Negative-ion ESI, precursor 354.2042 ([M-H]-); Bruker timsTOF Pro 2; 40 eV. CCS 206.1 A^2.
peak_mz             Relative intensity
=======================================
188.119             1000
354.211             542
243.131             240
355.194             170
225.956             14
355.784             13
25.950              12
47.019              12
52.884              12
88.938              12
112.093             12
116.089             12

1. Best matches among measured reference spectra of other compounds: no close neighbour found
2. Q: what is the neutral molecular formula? C18H25N7O
3. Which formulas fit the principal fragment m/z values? 188.119 C11H14N3-
4. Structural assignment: CCn1nc(C)c(C(=O)N2CC(c3nc(C4CC4)n[nH]3)C(C3CC3)C2)n1
